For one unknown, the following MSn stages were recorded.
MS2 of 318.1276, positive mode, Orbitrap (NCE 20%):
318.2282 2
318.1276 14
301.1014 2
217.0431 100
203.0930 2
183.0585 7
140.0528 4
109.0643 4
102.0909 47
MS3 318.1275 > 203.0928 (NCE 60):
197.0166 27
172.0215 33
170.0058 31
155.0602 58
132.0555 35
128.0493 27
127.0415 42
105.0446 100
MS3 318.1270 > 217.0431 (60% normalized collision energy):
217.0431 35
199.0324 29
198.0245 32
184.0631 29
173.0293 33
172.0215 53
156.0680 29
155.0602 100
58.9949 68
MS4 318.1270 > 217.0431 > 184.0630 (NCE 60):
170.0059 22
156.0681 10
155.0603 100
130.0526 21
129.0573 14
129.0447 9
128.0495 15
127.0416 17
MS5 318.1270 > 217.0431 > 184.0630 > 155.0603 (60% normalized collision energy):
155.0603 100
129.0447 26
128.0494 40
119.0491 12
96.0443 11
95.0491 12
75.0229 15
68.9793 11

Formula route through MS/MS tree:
C16H20N3O2S+ -(C5H11NO)-> C11H9N2OS+ -(HS)-> C11H8N2O+ -(CHO)-> C10H7N2+
1. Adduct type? [M+H]+
2. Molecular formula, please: C16H19N3O2S
3. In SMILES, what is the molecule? Cc1ccc(-c2ncccc2NC(=O)N2CCCC2CO)s1
